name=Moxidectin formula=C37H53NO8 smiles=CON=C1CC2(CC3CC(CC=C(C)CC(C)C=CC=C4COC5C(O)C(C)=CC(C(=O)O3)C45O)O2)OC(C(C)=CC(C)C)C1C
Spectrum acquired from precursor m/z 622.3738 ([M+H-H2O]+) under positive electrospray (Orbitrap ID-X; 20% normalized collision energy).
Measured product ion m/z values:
- +++ [above 30% of base peak]: 123.1166 [C9H15+]
- ++ [5-30%]: 190.1226 [C12H16NO+],69.0695 [C5H9+]
